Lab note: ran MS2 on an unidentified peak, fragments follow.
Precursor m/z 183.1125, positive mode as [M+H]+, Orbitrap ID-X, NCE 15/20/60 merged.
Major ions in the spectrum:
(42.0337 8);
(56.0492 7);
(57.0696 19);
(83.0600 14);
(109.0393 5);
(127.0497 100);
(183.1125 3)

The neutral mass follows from [M+H]+ as 183.1125 - 1.0073 = 182.1052 Da.
Only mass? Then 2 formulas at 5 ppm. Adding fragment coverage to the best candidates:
C9H14N2O2 -1.7 ppm, 100%
C4H15ClN6 +3.0 ppm, 15%
Record: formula C9H14N2O2; mass accuracy -1.7 ppm; RDBE 4; chosen by fragment support.
Can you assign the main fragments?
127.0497 C5H7N2O2+, loss of butene (C4H8)
109.0393 C5H5N2O+, loss of C4H10O
83.0600 C4H7N2+, loss of C5H8O2
57.0696 C4H9+, loss of C5H6N2O2; butyl cation
Note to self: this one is Cc1c(C(=O)O)cnn1C(C)(C)C, C9H14N2O2.
